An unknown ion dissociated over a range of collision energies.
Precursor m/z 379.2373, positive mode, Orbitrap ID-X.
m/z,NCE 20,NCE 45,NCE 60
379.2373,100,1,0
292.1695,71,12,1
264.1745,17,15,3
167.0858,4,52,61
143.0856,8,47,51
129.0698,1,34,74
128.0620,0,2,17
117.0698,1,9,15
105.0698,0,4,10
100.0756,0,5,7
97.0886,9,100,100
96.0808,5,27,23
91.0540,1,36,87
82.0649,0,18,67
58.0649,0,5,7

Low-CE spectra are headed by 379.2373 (C24H31N2O2+); high-CE spectra are headed by 97.0886 (C6H11N+).
Adduct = [M+H]+
Fragments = 292.1695 C20H22NO+, 264.1745 C19H22N+, 167.0858 C13H11+, 105.0698 C8H9+, 97.0886 C6H11N+, 96.0808 C6H10N+, 91.0540 C7H7+, 82.0649 C5H8N+
Formula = C24H30N2O2
Class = Benzene and substituted derivatives / Diphenylmethanes
Smiles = CCN1CC(CCN2CCOCC2)C(c2ccccc2)(c2ccccc2)C1=O
Name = doxapram
